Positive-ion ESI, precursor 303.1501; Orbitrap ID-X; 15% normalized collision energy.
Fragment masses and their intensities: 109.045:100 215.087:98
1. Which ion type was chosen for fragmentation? [M+H]+
2. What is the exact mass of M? 302.1431
3. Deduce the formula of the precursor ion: C17H20FN2O2+
4. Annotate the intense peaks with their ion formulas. 215.087 C14H12FO+; 109.045 C7H6F+
5. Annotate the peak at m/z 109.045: C7H6F+
6. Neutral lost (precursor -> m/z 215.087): C3H8N2O
7. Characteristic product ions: 109.045 = fluorobenzyl
8. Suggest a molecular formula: C17H19FN2O2
9. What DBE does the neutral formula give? 9
10. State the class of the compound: Amino acids, peptides, and analogues
11. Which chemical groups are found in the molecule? amide, secondary amine, benzene ring, aryl fluoride
12. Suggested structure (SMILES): CC(NCc1ccc(OCc2ccccc2F)cc1)C(N)=O
13. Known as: Priralfinamide
